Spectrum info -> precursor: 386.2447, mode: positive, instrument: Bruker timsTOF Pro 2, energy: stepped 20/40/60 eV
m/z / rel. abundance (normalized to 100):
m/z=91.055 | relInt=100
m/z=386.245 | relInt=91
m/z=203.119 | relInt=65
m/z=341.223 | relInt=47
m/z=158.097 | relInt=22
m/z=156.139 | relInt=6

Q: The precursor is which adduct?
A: [M+H]+
Q: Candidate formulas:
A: C22H31N3O3 (+2.3 ppm), C17H31F4N3O2 (+5.7 ppm), C19H35N3O3S (-6.5 ppm), C19H32F5NO (-7.7 ppm); 44 CHNOPSFCl formulas within 10 ppm
Q: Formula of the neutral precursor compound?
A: C22H31N3O3
Q: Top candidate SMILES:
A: NC(=O)C1CCC(C(=O)N2CCC3(CCCCO3)CC2)N1Cc1ccccc1
